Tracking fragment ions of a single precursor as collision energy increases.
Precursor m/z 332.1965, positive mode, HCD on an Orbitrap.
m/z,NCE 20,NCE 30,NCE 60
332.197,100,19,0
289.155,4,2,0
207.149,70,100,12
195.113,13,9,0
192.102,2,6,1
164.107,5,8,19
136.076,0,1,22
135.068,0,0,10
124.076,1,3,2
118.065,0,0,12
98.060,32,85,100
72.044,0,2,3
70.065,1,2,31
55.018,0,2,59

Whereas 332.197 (C18H26N3O3+) is the most intense fragment under gentle conditions, 98.060 (C5H8NO+) prevails under harsh ones.
Question: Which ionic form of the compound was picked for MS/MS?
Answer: [M+H]+
Question: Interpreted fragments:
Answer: 207.149 C12H19N2O+, 195.113 C10H15N2O2+, 164.107 C10H14NO+, 136.076 C8H10NO+, 118.065 C8H8N+, 98.060 C5H8NO+, 70.065 C4H8N+, 55.018 C3H3O+
Question: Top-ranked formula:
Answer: C18H25N3O3
Question: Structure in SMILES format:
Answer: c1(N2CCN(C(=O)C3CCCC(=O)N3)CC2)ccccc1OCC
